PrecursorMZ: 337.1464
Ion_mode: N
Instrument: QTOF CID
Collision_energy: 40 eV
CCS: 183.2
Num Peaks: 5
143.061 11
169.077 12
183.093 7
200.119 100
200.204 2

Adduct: [M-H]-
Neutral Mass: 338.1543
Precursor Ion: C19H18FN4O-
Fragments: 200.119 C12H14N3-; 183.093 C12H11N2-; 169.077 C11H9N2-; 143.061 C9H7N2-
Formula: C19H19FN4O
Rdbe: 12
Groups: urea; benzene ring; imidazole; aryl fluoride
Smiles: CCC(NC(=O)Nc1ccc(F)cc1)c1nc(-c2ccccc2)c[nH]1
